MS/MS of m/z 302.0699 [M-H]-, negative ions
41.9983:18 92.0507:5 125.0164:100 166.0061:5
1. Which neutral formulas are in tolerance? C14H14N3O3P (-0.3 ppm), C15H14ClN3O2 (-0.9 ppm), C10H15Cl2N7 (+1.9 ppm), C9H14F4N3O2P (+4.0 ppm); 21 CHNOPSFCl formulas within 5 ppm
2. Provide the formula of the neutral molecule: C15H14ClN3O2
3. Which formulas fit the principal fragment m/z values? 166.0061 C8H5ClNO-; 125.0164 C7H6Cl-; 92.0507 C6H6N-; 41.9983 CNO-
4. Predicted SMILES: O=C(Cc1ccccc1Cl)NNC(=O)Nc1ccccc1
5. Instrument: Orbitrap ID-X
6. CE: NCE 60
